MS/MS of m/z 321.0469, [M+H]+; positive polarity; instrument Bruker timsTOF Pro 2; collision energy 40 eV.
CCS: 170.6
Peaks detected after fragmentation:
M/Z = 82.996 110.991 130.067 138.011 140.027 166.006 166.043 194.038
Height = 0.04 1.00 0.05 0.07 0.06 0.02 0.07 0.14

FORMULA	C15H13ClN2O2S
GROUPS	amide; lactam; benzene ring; thiophene; aryl chloride
SMILES	O=C(NC1CCN(c2ccccc2Cl)C1=O)c1ccsc1
